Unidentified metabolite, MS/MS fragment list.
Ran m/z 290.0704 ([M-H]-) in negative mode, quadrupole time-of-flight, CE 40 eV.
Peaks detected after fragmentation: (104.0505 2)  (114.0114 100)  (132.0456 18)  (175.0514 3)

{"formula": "C14H14ClN3O2", "smiles": "Cn1cc(Cl)cc1C(=O)Nc1ccc(CC(N)=O)cc1"}
